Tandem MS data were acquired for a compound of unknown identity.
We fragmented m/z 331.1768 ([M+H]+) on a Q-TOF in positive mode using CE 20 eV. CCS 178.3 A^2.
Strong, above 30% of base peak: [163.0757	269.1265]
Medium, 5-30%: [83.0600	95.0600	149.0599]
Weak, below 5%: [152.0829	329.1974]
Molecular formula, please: C17H22N4O3. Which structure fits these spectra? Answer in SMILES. CC(NC(=O)N(C)Cc1cnn(C)c1)c1ccc2c(c1)OCCO2.
